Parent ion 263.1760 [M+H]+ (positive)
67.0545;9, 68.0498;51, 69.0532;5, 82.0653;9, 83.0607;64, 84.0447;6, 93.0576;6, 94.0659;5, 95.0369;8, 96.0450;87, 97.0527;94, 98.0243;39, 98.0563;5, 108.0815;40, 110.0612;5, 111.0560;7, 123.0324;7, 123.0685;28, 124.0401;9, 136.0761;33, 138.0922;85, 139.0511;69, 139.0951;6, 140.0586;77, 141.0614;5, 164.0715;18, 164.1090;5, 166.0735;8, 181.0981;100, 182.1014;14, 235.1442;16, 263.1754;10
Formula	C15H22N2O2
Fragments	181.0981 C9H13N2O2+; 140.0586 C6H8N2O2+; 138.0922 C8H12NO+; 97.0527 C5H7NO+; 96.0450 C5H6NO+
Smiles	Cc1nc(CC2CC2)oc1C(=O)NC(C)C1CCC1
Name	N-(1-cyclobutylethyl)-2-(cyclopropylmethyl)-4-methyl-1,3-oxazole-5-carboxamide
Instrument	Bruker timsTOF Pro 2
Collision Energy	40 eV
Ccs	172.6
